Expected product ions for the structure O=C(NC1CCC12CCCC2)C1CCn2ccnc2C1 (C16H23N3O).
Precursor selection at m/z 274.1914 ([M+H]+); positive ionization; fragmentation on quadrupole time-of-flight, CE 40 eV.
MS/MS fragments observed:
WEAK (up to 5%): m/z 67.0546 [C5H7+]; 81.0707 [C6H9+]; 106.0534 [C6H6N2+]; 109.1023 [C8H13+]; 119.0617 [C7H7N2+]
MEDIUM (5 to 30%): m/z 149.0720 [C8H9N2O+]; 166.0981 [C8H12N3O+]; 246.1611 [C14H20N3O+]
STRONG (over 30%): m/z 121.0766 [C7H9N2+]; 192.1141 [C10H14N3O+]; 274.1917 [C16H24N3O+]
CCS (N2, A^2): 170.8
